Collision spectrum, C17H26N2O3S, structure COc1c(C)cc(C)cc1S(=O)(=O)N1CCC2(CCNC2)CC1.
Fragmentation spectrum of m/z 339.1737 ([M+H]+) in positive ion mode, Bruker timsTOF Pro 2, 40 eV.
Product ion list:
strong (>30%): 135.081
medium (5-30%): 105.070 339.174 110.097 103.055 91.055
weak (<5%): 199.043 120.058 79.055 77.039 122.097
CCS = 190.3
